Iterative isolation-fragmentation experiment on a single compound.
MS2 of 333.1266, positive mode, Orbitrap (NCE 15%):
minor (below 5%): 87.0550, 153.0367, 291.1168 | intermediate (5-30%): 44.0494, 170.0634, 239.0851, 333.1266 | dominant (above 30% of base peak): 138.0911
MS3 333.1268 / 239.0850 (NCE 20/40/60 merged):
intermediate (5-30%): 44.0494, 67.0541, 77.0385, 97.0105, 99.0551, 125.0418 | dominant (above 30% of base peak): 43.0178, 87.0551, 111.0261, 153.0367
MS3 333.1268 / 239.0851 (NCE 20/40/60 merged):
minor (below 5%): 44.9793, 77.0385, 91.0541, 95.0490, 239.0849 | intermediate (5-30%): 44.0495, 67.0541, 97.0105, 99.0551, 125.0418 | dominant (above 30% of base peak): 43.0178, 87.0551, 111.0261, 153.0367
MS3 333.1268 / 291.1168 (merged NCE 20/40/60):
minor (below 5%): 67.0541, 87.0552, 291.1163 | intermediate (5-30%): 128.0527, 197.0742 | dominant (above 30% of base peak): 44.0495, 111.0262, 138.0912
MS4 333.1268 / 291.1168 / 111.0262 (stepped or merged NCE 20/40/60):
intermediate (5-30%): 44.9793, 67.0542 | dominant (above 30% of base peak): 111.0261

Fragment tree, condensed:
C17H21N2O3S+, minus C6H6O gives C11H15N2O2S+
C17H21N2O3S+, minus C6H6O gives C11H15N2O2S+
C17H21N2O3S+, minus C2H2O gives C15H19N2O2S+, minus C9H12N2O2 gives C6H7S+
{"adduct": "[M+H]+", "formula": "C17H20N2O3S", "smiles": "CC(=O)c1ccc(CCNC(=O)NCCOc2ccccc2)s1"}
